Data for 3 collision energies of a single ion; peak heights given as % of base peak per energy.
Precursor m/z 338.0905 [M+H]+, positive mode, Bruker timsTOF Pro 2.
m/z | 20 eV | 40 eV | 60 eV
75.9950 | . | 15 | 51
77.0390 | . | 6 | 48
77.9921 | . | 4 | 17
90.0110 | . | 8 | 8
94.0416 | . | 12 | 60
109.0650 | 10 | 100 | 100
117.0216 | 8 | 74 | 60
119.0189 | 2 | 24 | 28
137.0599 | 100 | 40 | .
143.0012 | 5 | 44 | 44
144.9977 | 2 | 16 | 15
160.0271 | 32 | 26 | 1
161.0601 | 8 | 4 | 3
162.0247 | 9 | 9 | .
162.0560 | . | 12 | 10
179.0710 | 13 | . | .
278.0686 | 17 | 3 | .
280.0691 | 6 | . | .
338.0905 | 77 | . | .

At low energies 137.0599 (C8H9O2+) dominates the spectrum; 109.0650 (C7H9O+) does so at high energies.
fragments	278.0686 C13H13ClN3O2+, 179.0710 C10H11O3+, 162.0560 C9H8NO2+, 160.0271 C5H7ClN3O+, 143.0012 C5H4ClN2O+, 137.0599 C8H9O2+, 117.0216 C4H6ClN2+, 109.0650 C7H9O+
formula	C15H16ClN3O4
smiles	c1ccc(OC)cc1C(CC(=O)O)NC(=O)c1c(Cl)cnn1C
